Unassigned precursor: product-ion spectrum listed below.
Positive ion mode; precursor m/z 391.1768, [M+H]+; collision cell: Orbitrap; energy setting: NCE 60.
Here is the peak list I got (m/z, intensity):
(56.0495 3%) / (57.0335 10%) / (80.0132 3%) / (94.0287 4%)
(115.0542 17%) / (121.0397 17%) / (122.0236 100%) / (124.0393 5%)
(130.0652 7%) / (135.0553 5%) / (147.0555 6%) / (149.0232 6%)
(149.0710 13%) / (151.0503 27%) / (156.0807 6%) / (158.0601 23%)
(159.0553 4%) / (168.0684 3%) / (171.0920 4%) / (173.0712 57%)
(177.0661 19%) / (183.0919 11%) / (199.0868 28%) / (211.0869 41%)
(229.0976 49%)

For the [M+H]+ case the neutral comes to 391.1768 - 1.0073 = 390.1695 Da.
My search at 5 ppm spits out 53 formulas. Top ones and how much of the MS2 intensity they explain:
C22H22N4O3 +0.9 ppm, 100%
C19H23FN4O4 -2.1 ppm, 100%
C20H27N2O4P -3.4 ppm, 100%
C16H23N8O2P +3.5 ppm, 99%
Fragment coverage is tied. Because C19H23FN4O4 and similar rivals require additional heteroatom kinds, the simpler C22H22N4O3 is chosen (+0.9 ppm; RDBE 14).
My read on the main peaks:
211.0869 C13H11N2O+, loss of C9H12N2O2
199.0868 C12H11N2O+, loss of C10H12N2O2
173.0712 C10H9N2O+, loss of C12H14N2O2
151.0503 C7H7N2O2+, loss of C15H16N2O
122.0236 C6H4NO2+, loss of C16H19N3O
Fragment-to-structure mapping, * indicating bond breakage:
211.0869 *CC(C*)n1nc(-c2ccccc2)ccc1=O
173.0712 *n1nc(-c2ccccc2)ccc1=O
122.0236 *Oc1ccc(C(*)=O)cn1
The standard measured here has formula C22H22N4O3 and structure CC(C)Oc1ccc(C(=O)N2CC(n3nc(-c4ccccc4)ccc3=O)C2)cn1.
